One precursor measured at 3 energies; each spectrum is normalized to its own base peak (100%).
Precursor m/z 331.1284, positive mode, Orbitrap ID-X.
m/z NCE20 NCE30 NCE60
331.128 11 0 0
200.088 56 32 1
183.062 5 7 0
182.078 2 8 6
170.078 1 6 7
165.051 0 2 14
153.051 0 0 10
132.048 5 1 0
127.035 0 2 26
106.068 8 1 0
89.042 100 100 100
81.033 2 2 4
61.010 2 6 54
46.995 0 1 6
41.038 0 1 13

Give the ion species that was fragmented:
[M+H]+
Main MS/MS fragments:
200.088 C10H12F2NO+; 165.051 C10H7F2+; 127.035 C7H5F2+; 89.042 C4H9S+; 61.010 C2H5S+; 41.038 C3H5+
Neutral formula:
C15H20F2N2O2S
Structure, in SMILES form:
CSCC(C)NC(=O)NC1CCOC1c1ccc(F)c(F)c1
